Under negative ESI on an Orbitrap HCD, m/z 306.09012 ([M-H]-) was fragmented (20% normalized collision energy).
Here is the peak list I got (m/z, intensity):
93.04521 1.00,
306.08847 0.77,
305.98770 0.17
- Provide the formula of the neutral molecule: C16H18ClNO3
